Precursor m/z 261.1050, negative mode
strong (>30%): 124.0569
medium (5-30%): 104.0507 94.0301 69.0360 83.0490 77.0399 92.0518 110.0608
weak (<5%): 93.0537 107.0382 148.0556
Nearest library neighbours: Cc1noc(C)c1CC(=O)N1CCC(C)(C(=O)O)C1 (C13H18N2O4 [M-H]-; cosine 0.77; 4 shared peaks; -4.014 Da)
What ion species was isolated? [M-H]-
Molecule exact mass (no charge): 262.1118
Neutral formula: C14H15FN2O2
Predicted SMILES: c1(C)onc(C)c1CC(=O)Nc1ccc(C)c(F)c1
Compound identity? 2-(3,5-dimethyl-1,2-oxazol-4-yl)-N-(3-fluoro-4-methylphenyl)acetamide
Which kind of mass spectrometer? Bruker timsTOF Pro 2
Energy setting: 60 eV
Collision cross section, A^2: 162.6
